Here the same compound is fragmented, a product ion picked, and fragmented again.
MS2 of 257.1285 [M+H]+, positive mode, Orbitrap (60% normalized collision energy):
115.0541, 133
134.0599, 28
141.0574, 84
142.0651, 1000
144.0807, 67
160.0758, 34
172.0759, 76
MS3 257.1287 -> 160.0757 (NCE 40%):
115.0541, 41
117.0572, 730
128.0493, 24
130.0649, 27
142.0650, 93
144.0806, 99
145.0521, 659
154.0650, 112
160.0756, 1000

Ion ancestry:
C15H17N2O2+ -(C5H7NO)-> C10H10NO+
formula	C15H16N2O2
smiles	c1ccnc2c(CNC(=O)C3CC3)c(OC)ccc12
